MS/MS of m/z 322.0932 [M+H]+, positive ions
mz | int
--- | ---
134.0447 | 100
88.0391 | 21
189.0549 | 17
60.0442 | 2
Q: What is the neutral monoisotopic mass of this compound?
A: 321.0849
Q: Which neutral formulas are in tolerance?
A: C8H12F5N5O3 (-0.3 ppm), C10H18F3NO5S (+0.5 ppm), C15H15NO7 (+3.3 ppm), C11H14F3N5OS (-3.7 ppm), C9H17F2NO9 (-3.8 ppm); 33 CHNOPSFCl formulas within 5 ppm
Q: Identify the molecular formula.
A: C15H15NO7
Q: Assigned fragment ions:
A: 189.0549 C11H9O3+; 134.0447 C4H8NO4+; 88.0391 C3H6NO2+
Q: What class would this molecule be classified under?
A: Phenylpropanoids and polyketides > Coumarins and derivatives > Hydroxycoumarins
Q: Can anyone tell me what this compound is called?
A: Calcein Blue
Q: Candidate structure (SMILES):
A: c1(O)ccc2c(C)cc(=O)oc2c1CN(CC(=O)O)CC(=O)O
Q: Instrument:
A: Orbitrap ID-X
Q: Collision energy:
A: NCE 15%
